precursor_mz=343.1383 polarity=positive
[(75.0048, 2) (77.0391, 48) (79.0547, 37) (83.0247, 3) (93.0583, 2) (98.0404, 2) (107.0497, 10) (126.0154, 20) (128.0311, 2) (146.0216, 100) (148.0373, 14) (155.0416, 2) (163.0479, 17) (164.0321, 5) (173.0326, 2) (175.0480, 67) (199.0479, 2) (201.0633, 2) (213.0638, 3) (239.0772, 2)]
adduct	[M+H]+
candidate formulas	C11H23ClN4O6 (+1.2 ppm), C15H17F3N4O2 (+1.9 ppm), C8H14F4N10O (+6.4 ppm); 69 CHNOPSFCl formulas within 10 ppm
formula	C15H17F3N4O2
fragments	175.0480 C7H6F3N2+; 146.0216 C6H3F3N+; 126.0154 C6H2F2N+; 79.0547 C6H7+; 77.0391 C6H5+
smiles	Cc1noc(C2CC(O)C(CNc3cc(C(F)(F)F)ccn3)C2)n1
instrument	Bruker timsTOF Pro 2
collision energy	60 eV
ccs	182.3
